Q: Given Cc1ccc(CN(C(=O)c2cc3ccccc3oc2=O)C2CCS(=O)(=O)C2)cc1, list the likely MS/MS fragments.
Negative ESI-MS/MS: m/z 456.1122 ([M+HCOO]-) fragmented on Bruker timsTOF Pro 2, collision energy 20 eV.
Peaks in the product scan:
x:294.1142; RelativeIntensity:999
x:147.0462; RelativeIntensity:239
x:412.1256; RelativeIntensity:183
x:250.1285; RelativeIntensity:106
x:306.0835; RelativeIntensity:47
x:307.0865; RelativeIntensity:37
x:112.9852; RelativeIntensity:35
x:389.0776; RelativeIntensity:27
